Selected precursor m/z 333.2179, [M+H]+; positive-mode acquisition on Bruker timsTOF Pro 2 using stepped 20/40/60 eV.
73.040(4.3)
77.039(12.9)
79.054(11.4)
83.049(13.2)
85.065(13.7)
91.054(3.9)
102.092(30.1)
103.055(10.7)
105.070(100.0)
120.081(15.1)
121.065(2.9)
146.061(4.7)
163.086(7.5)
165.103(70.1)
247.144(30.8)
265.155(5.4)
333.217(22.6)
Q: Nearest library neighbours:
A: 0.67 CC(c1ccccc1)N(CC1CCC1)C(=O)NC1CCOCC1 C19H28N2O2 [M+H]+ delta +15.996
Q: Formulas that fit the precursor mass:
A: C19H28N2O3 (+1.9 ppm), C17H25FN6 (-5.6 ppm), C15H24N8O (+10.0 ppm); 19 CHNOPSFCl formulas within 10 ppm
Q: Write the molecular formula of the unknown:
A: C19H28N2O3
Q: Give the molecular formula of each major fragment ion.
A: 247.144 C14H19N2O2+, 165.103 C9H13N2O+, 105.070 C8H9+
Q: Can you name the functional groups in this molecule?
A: urea, benzene ring
Q: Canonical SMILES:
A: O=C(NCc1cccc(COC2CCCC2)c1)NC1(C)CCOC1
Q: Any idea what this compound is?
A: 1-({3-[(cyclopentyloxy)methyl]phenyl}methyl)-3-(3-methyloxolan-3-yl)urea
